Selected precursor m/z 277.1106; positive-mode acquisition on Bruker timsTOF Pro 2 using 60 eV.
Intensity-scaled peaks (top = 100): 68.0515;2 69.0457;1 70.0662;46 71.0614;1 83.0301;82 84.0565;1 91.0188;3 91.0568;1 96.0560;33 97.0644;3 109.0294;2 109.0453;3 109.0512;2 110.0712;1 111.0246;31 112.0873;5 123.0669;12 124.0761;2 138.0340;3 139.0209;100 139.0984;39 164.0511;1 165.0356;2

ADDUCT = [M+H]+
FORMULA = C13H13FN4O2
SMILES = CC1c2nncn2CCN1C(=O)c1cccc(F)c1O
